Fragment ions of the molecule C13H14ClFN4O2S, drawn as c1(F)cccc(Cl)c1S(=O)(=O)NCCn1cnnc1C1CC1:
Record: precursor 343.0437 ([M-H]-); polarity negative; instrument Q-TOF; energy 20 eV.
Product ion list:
343.0443 100
307.0668 8
259.0757 26
192.0318 6
187.9568 7
149.0819 3
108.0573 89
